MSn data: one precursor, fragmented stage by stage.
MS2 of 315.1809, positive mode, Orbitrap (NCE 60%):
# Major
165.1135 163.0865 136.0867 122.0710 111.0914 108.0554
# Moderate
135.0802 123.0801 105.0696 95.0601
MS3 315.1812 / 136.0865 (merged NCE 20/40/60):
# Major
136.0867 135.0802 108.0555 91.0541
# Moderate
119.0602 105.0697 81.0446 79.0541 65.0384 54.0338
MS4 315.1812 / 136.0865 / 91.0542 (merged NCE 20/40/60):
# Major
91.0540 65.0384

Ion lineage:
C17H23N4O2+, minus C10H13NO2 gives C7H10N3+, minus H3N3 gives C7H7+
{"adduct": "[M+H]+", "formula": "C17H22N4O2", "smiles": "CCn1ncc(C=NNC(=O)COc2cc(C)cc(C)c2)c1C"}
